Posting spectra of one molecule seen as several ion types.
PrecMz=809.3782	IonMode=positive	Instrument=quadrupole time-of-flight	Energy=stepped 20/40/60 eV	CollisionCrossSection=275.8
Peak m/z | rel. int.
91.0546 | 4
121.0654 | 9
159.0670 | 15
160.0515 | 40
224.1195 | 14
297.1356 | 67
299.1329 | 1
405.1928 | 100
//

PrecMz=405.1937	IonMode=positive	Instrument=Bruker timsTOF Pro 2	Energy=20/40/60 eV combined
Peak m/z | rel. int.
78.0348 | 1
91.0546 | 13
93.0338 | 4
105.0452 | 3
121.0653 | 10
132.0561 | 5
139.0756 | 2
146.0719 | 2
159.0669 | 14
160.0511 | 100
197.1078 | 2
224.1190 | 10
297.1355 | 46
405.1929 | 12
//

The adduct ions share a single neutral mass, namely 404.1855 from 809.3782 as [2M+H]+; 404.1864 from 405.1937 as [M+H]+.
FORMULA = C23H24N4O3
FRAGMENTS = from the [2M+H]+ precursor, 405.1928 C23H25N4O3+, 297.1356 C16H17N4O2+, 160.0515 C8H6N3O+, 159.0670 C8H7N4+, 121.0654 C8H9O+
SMILES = n1c(C)ccn2ncc(C(=O)NC3C4CCC(C4)C3C(=O)OCc3ccccc3)c12
